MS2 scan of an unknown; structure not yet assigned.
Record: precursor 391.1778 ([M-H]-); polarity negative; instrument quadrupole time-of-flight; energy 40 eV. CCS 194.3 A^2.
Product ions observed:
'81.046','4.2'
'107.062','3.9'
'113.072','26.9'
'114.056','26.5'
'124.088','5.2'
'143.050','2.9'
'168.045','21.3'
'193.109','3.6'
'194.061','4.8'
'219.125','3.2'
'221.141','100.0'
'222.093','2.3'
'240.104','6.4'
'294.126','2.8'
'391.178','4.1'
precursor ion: C22H23N4O3-
fragments: 221.141 C11H17N4O-; 168.045 C11H6NO-; 113.072 C5H9N2O-
formula: C22H24N4O3
smiles: CC(NC(=O)C1CCCN1C(=O)c1ccc2ccccc2c1O)c1cnn(C)c1
name: 1-(1-hydroxynaphthalene-2-carbonyl)-N-[1-(1-methyl-1H-pyrazol-4-yl)ethyl]pyrrolidine-2-carboxamide
